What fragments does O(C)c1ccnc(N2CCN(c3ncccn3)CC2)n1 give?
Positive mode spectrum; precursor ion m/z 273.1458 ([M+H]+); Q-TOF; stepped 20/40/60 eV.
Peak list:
MZ <- c(273.147, 152.082, 122.072, 95.061, 109.040, 80.050, 79.030, 83.061, 148.087, 96.057, 178.098, 124.087)
rel <- c(1.000, 0.614, 0.568, 0.135, 0.098, 0.077, 0.066, 0.058, 0.058, 0.052, 0.050, 0.040)
ion <- c("C13H17N6O+", "C7H10N3O+", "C6H8N3+", NA, "C5H5N2O+", NA, "C4H3N2+", "C4H7N2+", "C8H10N3+", "C4H6N3+", "C9H12N3O+", "C6H10N3+")
